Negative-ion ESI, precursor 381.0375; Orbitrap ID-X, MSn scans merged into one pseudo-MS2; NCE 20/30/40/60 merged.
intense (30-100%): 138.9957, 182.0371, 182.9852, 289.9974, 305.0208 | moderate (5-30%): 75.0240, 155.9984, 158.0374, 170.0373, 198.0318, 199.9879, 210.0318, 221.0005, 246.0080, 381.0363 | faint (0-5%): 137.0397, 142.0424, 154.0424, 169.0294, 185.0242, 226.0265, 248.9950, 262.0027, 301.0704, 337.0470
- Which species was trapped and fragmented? [M-H]-
- Molecular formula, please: C17H15ClO8
- What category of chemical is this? Benzenoids > Benzene and substituted derivatives > Diphenylethers
- Which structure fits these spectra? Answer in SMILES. COC(=O)c1cc(O)cc(OC)c1Oc1c(Cl)c(C)cc(O)c1C(=O)O
